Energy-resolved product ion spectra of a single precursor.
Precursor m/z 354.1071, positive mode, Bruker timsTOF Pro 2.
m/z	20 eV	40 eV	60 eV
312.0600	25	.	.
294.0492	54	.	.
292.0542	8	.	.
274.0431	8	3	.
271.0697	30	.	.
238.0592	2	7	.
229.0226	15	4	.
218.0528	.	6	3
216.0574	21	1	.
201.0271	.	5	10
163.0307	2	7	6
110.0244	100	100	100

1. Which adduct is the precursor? [M+H]+
2. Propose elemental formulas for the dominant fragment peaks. 312.0600 C13H9F3N3O3+, 294.0492 C13H7F3N3O2+, 271.0697 C12H10F3N2O2+, 229.0226 C9H4F3N2O2+, 201.0271 C8H4F3N2O+
3. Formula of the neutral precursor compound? C16H14F3N3O3
4. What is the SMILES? Cc1cc(-c2nc(-c3ccc(OC(C)C)cc3C(F)(F)F)no2)no1
